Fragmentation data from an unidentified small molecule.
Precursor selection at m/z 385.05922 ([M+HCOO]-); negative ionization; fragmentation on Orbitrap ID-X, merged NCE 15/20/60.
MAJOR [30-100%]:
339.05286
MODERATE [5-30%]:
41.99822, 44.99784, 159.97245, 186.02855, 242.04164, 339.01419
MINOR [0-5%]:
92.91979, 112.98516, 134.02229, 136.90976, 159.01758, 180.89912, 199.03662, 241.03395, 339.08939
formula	C14H11F3N4OS
smiles	O=C(Cc1ccsc1)NCc1nnc2cc(C(F)(F)F)ccn12
